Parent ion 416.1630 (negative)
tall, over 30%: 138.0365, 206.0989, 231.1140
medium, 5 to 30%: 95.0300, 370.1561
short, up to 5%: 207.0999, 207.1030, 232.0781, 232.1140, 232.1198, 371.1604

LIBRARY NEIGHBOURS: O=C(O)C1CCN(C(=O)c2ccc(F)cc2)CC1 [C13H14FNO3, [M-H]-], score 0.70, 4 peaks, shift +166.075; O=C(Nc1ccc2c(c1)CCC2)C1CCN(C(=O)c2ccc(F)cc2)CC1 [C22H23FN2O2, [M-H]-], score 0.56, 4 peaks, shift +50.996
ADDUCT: [M+HCOO]-
FORMULA: C20H22FN3O3
FRAGMENTS: 370.1561 C20H21FN3O3-; 231.1140 C13H15N2O2-; 206.0989 C12H13FNO-; 138.0365 C7H5FNO-; 95.0300 C6H4F-
GROUPS: amide, methoxy, benzene ring, pyridine, piperidine, aryl fluoride
NAME: 1-(4-fluorobenzoyl)-N-[(6-methoxypyridin-3-yl)methyl]piperidine-4-carboxamide
SMILES: COc1ccc(CNC(=O)C2CCN(C(=O)c3ccc(F)cc3)CC2)cn1
INSTRUMENT: Bruker timsTOF Pro 2
COLLISION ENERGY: 40 eV
CCS: 205.7
